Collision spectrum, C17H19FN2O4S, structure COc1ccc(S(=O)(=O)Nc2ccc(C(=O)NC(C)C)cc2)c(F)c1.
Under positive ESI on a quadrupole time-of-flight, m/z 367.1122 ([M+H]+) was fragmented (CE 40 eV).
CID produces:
91.0416 57 C6H5N+
92.0497 218 C6H6N+
93.0573 468 C6H7N+
107.0608 254 C6H7N2+
108.0451 54
119.0369 437 C7H5NO+
120.0443 217 C7H6NO+
125.0403 170 C7H6FO+
135.0558 125 C7H7N2O+
136.0634 999 C7H8N2O+
141.0349 577
173.0070 173 C7H6FO2S+
178.1102 277 C10H14N2O+
181.9907 183 C7H4NO3S+
189.0017 936 C7H6FO3S+
190.9990 58
307.0543 68 C14H12FN2O3S+
308.0384 979 C14H11FNO4S+
310.0384 93
325.0655 223 C14H14FN2O4S+
CCS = 192.6
